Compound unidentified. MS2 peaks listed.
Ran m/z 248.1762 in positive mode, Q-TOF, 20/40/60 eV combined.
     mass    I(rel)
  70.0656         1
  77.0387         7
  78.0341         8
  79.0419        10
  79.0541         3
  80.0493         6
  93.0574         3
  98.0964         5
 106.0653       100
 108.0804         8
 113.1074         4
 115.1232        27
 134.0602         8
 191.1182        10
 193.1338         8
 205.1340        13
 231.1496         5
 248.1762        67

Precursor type [M+H]+; M(neutral) = 248.1762 - 1.0073 = 247.1689 Da.
Accurate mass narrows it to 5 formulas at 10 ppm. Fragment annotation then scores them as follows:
C14H21N3O +1.9 ppm, 97%
C11H22FN3O2 -2.8 ppm, 16%
C7H18FN9 +8.1 ppm, 29%
The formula C14H21N3O best accounts for the observed fragments, at +1.9 ppm and RDBE 6.
Fragments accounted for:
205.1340 C12H17N2O+, loss of C2H5N
193.1338 C11H17N2O+, loss of C3H5N
191.1182 C11H15N2O+, loss of C3H7N
134.0602 C8H8NO+, loss of C6H14N2
115.1232 C6H15N2+, loss of C8H7NO
108.0804 C7H10N+, loss of C7H12N2O
106.0653 C7H8N+, loss of C7H14N2O
79.0419 C5H5N+, loss of C9H17N2O
78.0341 C5H4N+, loss of C9H18N2O
Which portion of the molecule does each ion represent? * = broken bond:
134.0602 *C(=O)C(C)c1cccnc1
115.1232 *N1CC(C)NC(C)C1
108.0804 *C(C)c1cccnc1
106.0653 *C(C)c1cccnc1
Correct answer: CC1CN(C(=O)C(C)c2cccnc2)CC(C)N1 with formula C14H21N3O
